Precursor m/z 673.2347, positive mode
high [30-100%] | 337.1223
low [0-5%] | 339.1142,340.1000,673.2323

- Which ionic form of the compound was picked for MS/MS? [2M+H]+
- Provide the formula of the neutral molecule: C16H20N2O4S
- Instrument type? Bruker timsTOF Pro 2
- Energy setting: 20 eV
- CCS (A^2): 246.5
